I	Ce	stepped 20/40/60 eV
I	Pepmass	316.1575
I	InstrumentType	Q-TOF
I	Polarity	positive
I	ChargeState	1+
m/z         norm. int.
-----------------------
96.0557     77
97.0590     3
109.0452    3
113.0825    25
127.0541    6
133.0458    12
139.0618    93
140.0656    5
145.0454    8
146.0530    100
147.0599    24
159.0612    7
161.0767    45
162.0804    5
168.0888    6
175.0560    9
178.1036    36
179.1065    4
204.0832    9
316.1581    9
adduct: [M+H]+
neutral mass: 315.1495
precursor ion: C16H19FN5O+
fragments: 178.1036 C11H13FN+; 175.0560 C11H8FO+; 161.0767 C11H10F+; 146.0530 C10H7F+; 139.0618 C5H7N4O+; 133.0458 C9H6F+; 113.0825 C4H9N4+; 96.0557 C4H6N3+
formula: C16H18FN5O
rdbe: 10
groups: urea, benzene ring, aryl fluoride
smiles: Cn1cnc(CNC(=O)N2CC=C(c3ccc(F)cc3)CC2)n1
name: 4-(4-fluorophenyl)-N-[(1-methyl-1H-1,2,4-triazol-3-yl)methyl]-1,2,3,6-tetrahydropyridine-1-carboxamide
